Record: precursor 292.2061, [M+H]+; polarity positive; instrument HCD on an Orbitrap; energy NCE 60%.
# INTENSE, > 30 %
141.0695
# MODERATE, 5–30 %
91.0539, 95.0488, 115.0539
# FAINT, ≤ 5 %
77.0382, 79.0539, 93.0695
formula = C21H25N
diagnostic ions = 91.0539 = benzyl/tropylium; 77.0382 = phenyl
name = terbinafine
smiles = CN(CC=CC#CC(C)(C)C)Cc1cccc2ccccc12
